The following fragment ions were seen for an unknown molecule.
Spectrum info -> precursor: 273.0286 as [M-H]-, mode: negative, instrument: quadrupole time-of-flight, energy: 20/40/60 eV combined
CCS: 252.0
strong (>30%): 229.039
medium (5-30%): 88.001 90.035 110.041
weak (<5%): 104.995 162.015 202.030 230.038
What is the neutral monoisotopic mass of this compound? 274.0365
Elemental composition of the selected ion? C11H5F4N2O2-
Write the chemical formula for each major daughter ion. 229.039 C10H5F4N2-
Which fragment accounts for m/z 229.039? C10H5F4N2-
Which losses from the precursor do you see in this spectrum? CO2 (carbon dioxide) to 229.039
Proposed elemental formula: C11H6F4N2O2
From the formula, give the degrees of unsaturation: 8
Identify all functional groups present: carboxylic acid, benzene ring, pyrazole, trifluoromethyl, aryl fluoride
Identify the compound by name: 1-(3-fluorophenyl)-5-(trifluoromethyl)-1H-pyrazole-4-carboxylic acid
Structure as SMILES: c1(C(F)(F)F)c(C(=O)O)cnn1-c1cccc(F)c1
